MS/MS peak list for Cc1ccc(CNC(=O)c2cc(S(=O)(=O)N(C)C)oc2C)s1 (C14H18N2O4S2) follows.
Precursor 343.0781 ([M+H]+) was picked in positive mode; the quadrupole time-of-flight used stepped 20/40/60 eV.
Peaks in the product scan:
ABUNDANT, above 30% of base peak | 111.0271, 216.0332
LESS ABUNDANT, 5-30% | 77.0390, 113.0230, 124.0764
LOW ABUNDANCE, below 5% | 67.0547, 78.0466, 82.0653, 96.0820, 218.0306
Ion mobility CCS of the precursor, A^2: 183.5
